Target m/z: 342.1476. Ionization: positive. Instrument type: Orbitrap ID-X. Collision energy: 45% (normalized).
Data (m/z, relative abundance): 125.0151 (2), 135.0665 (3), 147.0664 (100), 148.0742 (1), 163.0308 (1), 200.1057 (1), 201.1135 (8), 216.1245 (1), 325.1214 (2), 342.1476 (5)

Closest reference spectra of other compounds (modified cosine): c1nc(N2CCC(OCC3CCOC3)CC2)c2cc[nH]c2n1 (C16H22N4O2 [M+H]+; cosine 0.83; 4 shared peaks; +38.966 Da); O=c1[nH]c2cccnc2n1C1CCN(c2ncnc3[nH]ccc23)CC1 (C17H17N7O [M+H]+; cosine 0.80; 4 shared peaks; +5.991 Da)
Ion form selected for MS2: [M+H]+
Composition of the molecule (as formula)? C18H20ClN5
2D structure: NC1(Cc2ccc(Cl)cc2)CCN(c2ncnc3[nH]ccc23)CC1
